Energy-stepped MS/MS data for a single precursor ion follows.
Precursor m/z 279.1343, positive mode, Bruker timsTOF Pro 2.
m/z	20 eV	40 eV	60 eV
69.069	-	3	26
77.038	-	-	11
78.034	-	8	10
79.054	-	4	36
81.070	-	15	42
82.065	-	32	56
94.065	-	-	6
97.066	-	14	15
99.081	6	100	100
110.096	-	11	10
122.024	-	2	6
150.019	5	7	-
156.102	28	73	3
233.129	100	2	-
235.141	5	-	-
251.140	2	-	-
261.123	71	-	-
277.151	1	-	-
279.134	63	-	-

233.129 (C13H17N2O2+) is most intense at low collision energy but is overtaken by 99.081 (C6H11O+) at high collision energy.
Fragmented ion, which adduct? [M+H]+
Write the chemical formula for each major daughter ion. 261.123 C14H17N2O3+; 233.129 C13H17N2O2+; 156.102 C8H14NO2+; 110.096 C7H12N+; 99.081 C6H11O+; 97.066 C6H9O+; 82.065 C5H8N+; 81.070 C6H9+
Formula: C14H18N2O4
Compound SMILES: CN(CC1CCOCC1)C(=O)c1ccc(C(=O)O)nc1
